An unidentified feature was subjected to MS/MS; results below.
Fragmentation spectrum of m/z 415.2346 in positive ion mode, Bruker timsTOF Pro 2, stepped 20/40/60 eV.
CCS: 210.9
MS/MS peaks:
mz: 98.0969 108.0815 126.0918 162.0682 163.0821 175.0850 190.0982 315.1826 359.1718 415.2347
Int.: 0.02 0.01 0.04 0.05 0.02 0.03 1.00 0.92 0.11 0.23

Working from [M+H]+: M = 415.2346 - 1.0073 = 414.2273 Da.
Filtering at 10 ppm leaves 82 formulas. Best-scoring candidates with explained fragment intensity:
C15H30N10O2S -0.2 ppm, 100%
C22H30N4O4 +1.5 ppm, 100%
C12H28F2N10O4 +2.5 ppm, 100%
C20H35N2O5P -2.5 ppm, 100%
C17H31ClN8O2 +3.6 ppm, 100%
Rather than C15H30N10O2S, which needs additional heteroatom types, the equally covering C22H30N4O4 is selected (+1.5 ppm, RDBE 10).
With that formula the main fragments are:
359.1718 C18H23N4O4+, loss of butene (C4H8)
315.1826 C17H23N4O2+, loss of C5H8O2 (Boc group as isobutene + CO2)
190.0982 C10H12N3O+, loss of C12H19NO3
162.0682 C8H8N3O+, loss of C14H23NO3
126.0918 C7H12NO+, loss of C15H19N3O3
Bond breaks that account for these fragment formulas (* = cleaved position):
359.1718 *OC(=O)N1CCC(c2nc(-c3c4n(c(C)cc3=O)CCC4)no2)CC1C
315.1826 *N1CCC(c2nc(-c3c4n(c(C)cc3=O)CCC4)no2)CC1C
162.0682 *c1noc(C2CCN(*)C(C)C2)n1
126.0918 *C(=O)N1CCC(*)CC1C
Conclusion: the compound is Cc1cc(=O)c(-c2noc(C3CCN(C(=O)OC(C)(C)C)C(C)C3)n2)c2n1CCC2, formula C22H30N4O4.
